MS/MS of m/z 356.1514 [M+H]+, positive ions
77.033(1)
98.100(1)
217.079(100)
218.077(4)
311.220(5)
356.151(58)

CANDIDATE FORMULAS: C18H18FN5O2 (-0.9 ppm), C17H22FNO6 (+2.8 ppm), C10H25N7O3S2 (-5.4 ppm); 56 CHNOPSFCl formulas within 10 ppm
FORMULA: C18H18FN5O2
GROUPS: amide, benzene ring, pyrazole, aryl fluoride
SMILES: Cc1cc(C)n(-c2ccc(C(=O)NCc3nnc(C4CC4)o3)cc2F)n1
NAME: N-[(5-cyclopropyl-1,3,4-oxadiazol-2-yl)methyl]-4-(3,5-dimethyl-1H-pyrazol-1-yl)-3-fluorobenzamide
INSTRUMENT: Bruker timsTOF Pro 2
COLLISION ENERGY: 20 eV
CCS: 266.9
